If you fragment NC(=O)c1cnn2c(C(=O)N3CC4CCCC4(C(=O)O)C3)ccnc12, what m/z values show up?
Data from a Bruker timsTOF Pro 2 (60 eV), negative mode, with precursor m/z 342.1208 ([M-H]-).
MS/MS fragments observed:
strong (>30%): 161.0470 118.0410
medium (5-30%): 91.0310 77.0146
weak (<5%): 67.0290 67.0306 134.0366 143.0368
